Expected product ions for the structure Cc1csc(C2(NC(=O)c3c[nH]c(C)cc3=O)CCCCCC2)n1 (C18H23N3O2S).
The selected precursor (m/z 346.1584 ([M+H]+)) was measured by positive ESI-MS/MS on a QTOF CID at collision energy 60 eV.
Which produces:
72.0034 11
73.0111 11
81.0704 18 C6H9+
95.0866 13 C7H11+
100.0226 22 C4H6NS+
112.0225 63 C5H6NS+
113.0303 100 C5H7NS+
114.0376 25
126.0383 40 C6H8NS+
136.0403 24 C7H6NO2+
137.0308 8 C7H7NS+
138.0383 15 C7H8NS+
140.0541 15 C7H10NS+
152.0541 15 C8H10NS+
166.0693 10 C9H12NS+
194.1007 30 C11H16NS+
Collision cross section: 182.2
